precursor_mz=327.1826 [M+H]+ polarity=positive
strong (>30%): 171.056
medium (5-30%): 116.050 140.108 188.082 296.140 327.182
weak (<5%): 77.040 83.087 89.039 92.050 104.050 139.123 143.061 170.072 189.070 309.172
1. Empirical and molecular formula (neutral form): C18H22N4O2
2. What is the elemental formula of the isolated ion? C18H23N4O2+
3. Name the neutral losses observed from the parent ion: CH5N (methylamine) to 296.140
4. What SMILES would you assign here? CNC(=O)C1CCC(NC(=O)c2cn(-c3ccccc3)cn2)CC1
5. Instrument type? Bruker timsTOF Pro 2
6. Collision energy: stepped 20/40/60 eV
7. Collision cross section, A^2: 183.1
